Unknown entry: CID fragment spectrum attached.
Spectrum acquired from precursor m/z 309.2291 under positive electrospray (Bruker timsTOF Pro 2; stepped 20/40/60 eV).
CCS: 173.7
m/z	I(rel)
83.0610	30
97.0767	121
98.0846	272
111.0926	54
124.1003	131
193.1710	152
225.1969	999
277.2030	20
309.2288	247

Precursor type [M+H]+; M(neutral) = 309.2291 - 1.0073 = 308.2218 Da.
Mass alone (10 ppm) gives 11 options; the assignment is C16H28N4O2, error +1.9 ppm, RDBE 5.
Peak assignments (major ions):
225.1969 C13H25N2O+, loss of C3H4N2O
193.1710 C12H21N2+, loss of C4H8N2O2
124.1003 C7H12N2+, loss of C9H17N2O2
111.0926 C6H11N2+, loss of C10H18N2O2
98.0846 C5H10N2+, loss of C11H19N2O2
97.0767 C5H9N2+, loss of C11H20N2O2
83.0610 C4H7N2+, loss of C12H22N2O2
Putative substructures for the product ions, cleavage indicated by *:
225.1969 *C1CN(CC(OC)C2CCCC2)CCN1C
193.1710 *C(CN1CCN(C)C(*)C1)C1CCCC1
111.0926 *CN1CCN(C)C(*)C1
98.0846 *C1CN(*)CCN1C
Identified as COC(CN1CCN(C)C(c2nc(C)no2)C1)C1CCCC1 (molecular formula C16H28N4O2).
